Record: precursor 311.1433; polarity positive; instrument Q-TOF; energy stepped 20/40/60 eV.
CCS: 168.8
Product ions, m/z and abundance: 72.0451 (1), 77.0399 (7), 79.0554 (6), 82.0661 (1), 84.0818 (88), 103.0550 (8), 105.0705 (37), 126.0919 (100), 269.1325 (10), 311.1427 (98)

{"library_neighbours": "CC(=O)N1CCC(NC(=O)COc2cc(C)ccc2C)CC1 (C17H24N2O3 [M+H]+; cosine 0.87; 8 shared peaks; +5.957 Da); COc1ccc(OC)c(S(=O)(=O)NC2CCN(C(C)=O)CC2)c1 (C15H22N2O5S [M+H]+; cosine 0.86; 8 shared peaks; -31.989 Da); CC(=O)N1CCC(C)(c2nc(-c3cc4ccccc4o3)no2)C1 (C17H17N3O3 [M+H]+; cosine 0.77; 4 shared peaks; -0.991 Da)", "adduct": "[M+H]+", "formula": "C15H22N2O3S", "precursor_ion": "C15H23N2O3S+", "fragments": "269.1325 C13H21N2O2S+; 126.0919 C7H12NO+; 105.0705 C8H9+; 103.0550 C8H7+; 84.0818 C5H10N+", "name": "N-(1-acetylpiperidin-4-yl)-2-phenylethane-1-sulfonamide", "smiles": "CC(=O)N1CCC(NS(=O)(=O)CCc2ccccc2)CC1"}
